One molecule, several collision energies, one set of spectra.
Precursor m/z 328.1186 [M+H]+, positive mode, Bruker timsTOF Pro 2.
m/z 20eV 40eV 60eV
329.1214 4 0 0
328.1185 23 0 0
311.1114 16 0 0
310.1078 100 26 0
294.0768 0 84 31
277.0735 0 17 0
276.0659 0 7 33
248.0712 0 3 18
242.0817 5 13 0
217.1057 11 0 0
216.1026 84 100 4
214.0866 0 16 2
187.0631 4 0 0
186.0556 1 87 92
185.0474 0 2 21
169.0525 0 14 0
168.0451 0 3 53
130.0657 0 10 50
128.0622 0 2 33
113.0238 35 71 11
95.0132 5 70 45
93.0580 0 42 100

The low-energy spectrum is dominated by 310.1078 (C18H16NO4+), the high-energy spectrum by 93.0580 (C6H7N+).
Question: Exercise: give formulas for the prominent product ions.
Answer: 310.1078 C18H16NO4+, 294.0768 C17H12NO4+, 277.0735 C17H11NO3+, 276.0659 C17H10NO3+, 248.0712 C16H10NO2+, 242.0817 C14H12NO3+, 216.1026 C13H14NO2+, 214.0866 C13H12NO2+
Question: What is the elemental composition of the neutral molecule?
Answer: C18H17NO5
Question: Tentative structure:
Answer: COc1cccc(Oc2ccc(NC(=O)C3(C(=O)O)CC3)cc2)c1
